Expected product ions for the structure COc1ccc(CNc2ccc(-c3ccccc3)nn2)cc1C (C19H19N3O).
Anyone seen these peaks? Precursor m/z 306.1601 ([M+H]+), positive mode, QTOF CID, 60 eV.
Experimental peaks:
intense, over 30% at m/z 135.0809 [C9H11O+]; 91.0545 [C7H7+].
moderate, 5 to 30% at m/z 120.0571; 119.0497 [C8H7O+]; 105.0704 [C8H9+]; 79.0550 [C6H7+]; 77.0391 [C6H5+].
faint, up to 5% at m/z 103.0543 [C8H7+].
